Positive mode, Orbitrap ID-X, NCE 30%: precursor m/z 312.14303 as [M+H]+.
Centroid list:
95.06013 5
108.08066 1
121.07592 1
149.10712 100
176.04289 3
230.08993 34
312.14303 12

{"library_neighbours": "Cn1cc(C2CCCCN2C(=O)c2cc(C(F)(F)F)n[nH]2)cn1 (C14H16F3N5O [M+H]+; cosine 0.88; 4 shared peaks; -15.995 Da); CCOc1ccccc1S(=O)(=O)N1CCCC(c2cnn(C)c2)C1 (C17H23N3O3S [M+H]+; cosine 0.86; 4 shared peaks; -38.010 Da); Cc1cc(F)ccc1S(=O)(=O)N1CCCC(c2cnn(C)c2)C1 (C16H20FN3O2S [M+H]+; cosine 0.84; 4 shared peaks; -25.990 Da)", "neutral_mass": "311.1358", "formula": "C14H16F3N5", "fragments": "230.08993 C10H11F3N3+, 176.04289 C6H5F3N3+, 149.10712 C9H13N2+, 95.06013 C5H7N2+", "smiles": "Cn1cc(C2CCCCN2c2cc(C(F)(F)F)ncn2)cn1"}
